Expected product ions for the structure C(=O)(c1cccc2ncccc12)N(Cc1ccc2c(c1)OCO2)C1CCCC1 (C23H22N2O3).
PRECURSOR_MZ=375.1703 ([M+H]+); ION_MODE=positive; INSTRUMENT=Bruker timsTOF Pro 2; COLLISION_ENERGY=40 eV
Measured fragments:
77.0388 3
129.0571 3
130.0652 6
135.0446 92
158.0607 100
239.1181 9
CCS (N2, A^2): 185.6
